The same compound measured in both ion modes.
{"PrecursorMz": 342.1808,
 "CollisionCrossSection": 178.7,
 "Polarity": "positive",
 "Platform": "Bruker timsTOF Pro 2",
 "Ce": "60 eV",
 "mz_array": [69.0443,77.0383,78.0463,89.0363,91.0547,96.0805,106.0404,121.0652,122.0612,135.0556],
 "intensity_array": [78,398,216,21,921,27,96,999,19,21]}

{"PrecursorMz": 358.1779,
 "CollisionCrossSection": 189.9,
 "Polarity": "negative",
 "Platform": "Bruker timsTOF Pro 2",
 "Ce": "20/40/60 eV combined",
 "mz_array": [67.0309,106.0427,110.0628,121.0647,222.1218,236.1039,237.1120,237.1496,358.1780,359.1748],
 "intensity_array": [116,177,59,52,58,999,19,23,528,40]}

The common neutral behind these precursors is 359.1841 from 342.1808 as [M+H-H2O]+; 359.1852 from 358.1779 as [M-H]-.
formula: C19H25N3O4
fragments: from the [M-H]- precursor, 236.1039 C11H14N3O3-; 121.0647 C8H9O-; 110.0628 C6H8NO-; 67.0309 C3H3N2-
smiles: COc1cccc(COCC(=O)NC2CC(Cn3cccn3)CC2O)c1
